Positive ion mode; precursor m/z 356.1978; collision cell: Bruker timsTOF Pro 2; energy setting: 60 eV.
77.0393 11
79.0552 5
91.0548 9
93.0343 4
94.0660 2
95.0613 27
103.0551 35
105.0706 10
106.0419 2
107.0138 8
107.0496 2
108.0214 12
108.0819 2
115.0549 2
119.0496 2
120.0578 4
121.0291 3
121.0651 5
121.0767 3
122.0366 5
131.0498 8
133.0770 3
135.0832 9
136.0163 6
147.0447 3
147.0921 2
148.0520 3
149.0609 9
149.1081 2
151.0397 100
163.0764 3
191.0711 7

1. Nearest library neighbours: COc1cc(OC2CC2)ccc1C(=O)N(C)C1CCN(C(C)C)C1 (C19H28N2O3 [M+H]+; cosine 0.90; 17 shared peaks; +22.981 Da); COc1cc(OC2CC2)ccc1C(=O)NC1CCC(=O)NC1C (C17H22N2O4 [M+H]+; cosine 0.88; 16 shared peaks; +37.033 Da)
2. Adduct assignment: [M+H]+
3. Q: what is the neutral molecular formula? C20H25N3O3
4. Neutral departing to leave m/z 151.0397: C12H19N3
5. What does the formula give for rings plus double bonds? 10
6. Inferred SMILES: COc1cc(OC2CC2)ccc1C(=O)N1CCC(Cc2cnn(C)c2)C1
7. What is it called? 4-{[1-(4-cyclopropoxy-2-methoxybenzoyl)pyrrolidin-3-yl]methyl}-1-methyl-1H-pyrazole
